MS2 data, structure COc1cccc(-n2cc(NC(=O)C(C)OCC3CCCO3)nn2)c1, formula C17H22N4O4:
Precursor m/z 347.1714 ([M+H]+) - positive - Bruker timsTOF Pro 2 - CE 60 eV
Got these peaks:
>30%: 77.0395	92.0263	107.0498	132.0450	134.0608	147.0632
5-30%: 67.0551	79.0555	85.0658	104.0499	117.0577	119.0609	120.0687	131.0611	132.0694	136.0758	146.0607	146.0847	161.0719	191.0932
CCS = 184.8
